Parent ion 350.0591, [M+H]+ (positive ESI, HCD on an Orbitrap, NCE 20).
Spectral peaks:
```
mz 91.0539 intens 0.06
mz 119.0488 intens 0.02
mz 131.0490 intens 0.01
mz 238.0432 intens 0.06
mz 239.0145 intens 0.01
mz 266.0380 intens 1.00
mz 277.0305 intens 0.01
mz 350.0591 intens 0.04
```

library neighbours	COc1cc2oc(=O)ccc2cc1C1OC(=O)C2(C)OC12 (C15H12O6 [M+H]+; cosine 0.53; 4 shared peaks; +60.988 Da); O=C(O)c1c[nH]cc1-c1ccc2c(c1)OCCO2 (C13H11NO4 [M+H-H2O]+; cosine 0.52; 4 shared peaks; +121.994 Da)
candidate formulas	C17H13ClFNO4 (+0.3 ppm), C10H21ClNO6PS (+0.7 ppm), C11H8FN9O2S (+3.6 ppm), C12H13ClF5NO3 (+4.0 ppm); 52 CHNOPSFCl formulas within 5 ppm
formula	C17H13ClFNO4
class	2-phenoxypropionic acid esters
name	Clodinafop-Propargyl
smiles	O(c1ccc(Oc2ncc(Cl)cc2F)cc1)C(C)C(=O)OCC#C
